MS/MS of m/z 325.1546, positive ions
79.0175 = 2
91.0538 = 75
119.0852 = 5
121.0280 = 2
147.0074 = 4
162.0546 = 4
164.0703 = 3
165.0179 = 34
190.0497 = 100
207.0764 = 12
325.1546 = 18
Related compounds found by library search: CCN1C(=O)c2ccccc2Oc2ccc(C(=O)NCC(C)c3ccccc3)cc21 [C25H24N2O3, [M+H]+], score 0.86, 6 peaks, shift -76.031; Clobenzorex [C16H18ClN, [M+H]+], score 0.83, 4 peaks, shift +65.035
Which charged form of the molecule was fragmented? [M+H]+
MolecularFormula: C19H20N2O3
Structure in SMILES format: CC(CNC(=O)c1ccc2c(c1)C(=O)NCCO2)c1ccccc1
MS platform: Orbitrap ID-X
Energy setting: merged NCE 20/30/60
